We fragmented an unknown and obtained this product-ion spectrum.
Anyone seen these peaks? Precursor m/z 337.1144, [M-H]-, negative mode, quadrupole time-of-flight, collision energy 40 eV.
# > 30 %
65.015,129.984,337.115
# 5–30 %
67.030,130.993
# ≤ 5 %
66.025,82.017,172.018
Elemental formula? C15H19FN4O2S
Determine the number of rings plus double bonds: 8
Output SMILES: Cc1cc(CN2CCN(S(=O)(=O)c3cc[nH]n3)CC2)ccc1F
